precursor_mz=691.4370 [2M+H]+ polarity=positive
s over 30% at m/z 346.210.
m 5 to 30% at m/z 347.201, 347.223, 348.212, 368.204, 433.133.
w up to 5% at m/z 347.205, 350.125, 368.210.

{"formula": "C18H27N5O2", "precursor_ion": "C36H55N10O4+", "instrument": "Bruker timsTOF Pro 2", "collision_energy": "20/40/60 eV combined"}
